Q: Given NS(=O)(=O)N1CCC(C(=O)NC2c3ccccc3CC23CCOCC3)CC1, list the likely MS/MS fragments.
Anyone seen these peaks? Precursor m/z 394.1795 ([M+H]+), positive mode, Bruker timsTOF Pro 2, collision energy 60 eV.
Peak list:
strong (>30%): 128.062 129.070 141.070 143.086 154.078
medium (5-30%): 91.055 115.054 117.070 127.055 131.086 153.071 169.102
Collision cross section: 185.1
